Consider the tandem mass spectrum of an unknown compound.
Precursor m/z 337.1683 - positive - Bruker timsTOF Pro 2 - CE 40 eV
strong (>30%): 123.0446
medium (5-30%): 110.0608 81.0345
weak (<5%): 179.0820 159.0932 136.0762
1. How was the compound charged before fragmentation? [M+H]+
2. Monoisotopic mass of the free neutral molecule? 336.1598
3. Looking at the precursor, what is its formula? C16H22FN4O3+
4. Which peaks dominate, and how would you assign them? 123.0446 C7H7O2+
5. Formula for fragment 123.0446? C7H7O2+
6. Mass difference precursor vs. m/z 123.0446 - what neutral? C9H15FN4O
7. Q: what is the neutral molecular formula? C16H21FN4O3
8. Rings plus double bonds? 8
9. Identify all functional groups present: amide, aniline nitrogen, pyrrolidine, furan
10. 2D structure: c1(C(=O)N(C)CC2CC(F)CN2c2nnc(C)o2)cc(C)oc1C
